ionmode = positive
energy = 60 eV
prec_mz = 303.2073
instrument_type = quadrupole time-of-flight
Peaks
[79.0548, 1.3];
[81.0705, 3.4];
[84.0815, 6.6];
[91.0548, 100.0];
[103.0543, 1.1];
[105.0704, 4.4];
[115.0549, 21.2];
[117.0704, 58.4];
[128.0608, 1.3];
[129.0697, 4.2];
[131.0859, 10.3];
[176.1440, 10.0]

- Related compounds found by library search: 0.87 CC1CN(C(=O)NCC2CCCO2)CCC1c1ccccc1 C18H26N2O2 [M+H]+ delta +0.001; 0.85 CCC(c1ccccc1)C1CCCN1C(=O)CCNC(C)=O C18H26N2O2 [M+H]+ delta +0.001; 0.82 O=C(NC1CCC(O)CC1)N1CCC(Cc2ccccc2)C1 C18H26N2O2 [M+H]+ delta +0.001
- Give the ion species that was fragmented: [M+H]+
- Based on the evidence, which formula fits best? C18H26N2O2
- Structure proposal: CCCC(=O)NCC(=O)N1CCCCC1Cc1ccccc1
